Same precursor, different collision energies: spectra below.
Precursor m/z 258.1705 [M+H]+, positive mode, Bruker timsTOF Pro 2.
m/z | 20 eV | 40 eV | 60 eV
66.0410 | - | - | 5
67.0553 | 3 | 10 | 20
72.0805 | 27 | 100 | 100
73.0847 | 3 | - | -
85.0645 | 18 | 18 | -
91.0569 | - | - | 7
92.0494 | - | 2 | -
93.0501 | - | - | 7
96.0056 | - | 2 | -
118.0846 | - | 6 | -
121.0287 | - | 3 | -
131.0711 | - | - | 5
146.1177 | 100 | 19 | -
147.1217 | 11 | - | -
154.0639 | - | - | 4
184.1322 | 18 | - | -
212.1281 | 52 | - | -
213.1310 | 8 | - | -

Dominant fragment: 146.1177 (C7H16NO2+) at low energy, 72.0805 (C4H10N+) at high energy.
FRAGMENTS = 212.1281 C11H18NO3+; 184.1322 C10H18NO2+; 146.1177 C7H16NO2+; 85.0645 C5H9O+; 72.0805 C4H10N+; 67.0553 C5H7+
FORMULA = C13H23NO4
SMILES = CC(C)(C(=O)OCC)N(C)C(=O)C1CCOCC1
